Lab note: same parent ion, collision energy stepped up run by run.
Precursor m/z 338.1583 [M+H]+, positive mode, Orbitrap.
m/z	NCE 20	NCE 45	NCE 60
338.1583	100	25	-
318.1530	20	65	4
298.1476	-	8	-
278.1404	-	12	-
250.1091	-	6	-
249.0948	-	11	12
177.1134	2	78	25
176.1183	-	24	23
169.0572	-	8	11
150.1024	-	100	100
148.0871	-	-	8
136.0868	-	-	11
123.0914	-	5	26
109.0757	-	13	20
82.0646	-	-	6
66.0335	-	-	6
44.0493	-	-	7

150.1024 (C8H12N3+) becomes the base peak at high energy, while 338.1583 (C16H19F3N5+) holds that role at low energy.
MS2 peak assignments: 318.1530 C16H18F2N5+; 278.1404 C16H16N5+; 177.1134 C9H13N4+; 176.1183 C10H14N3+; 169.0572 C8H7F2N2+; 150.1024 C8H12N3+; 136.0868 C7H10N3+; 109.0757 C6H9N2+
Formula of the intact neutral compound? C16H18F3N5
Annotation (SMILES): c1(C)c(C)ncnc1N1CCN(c2ccc(C(F)(F)F)nc2)CC1
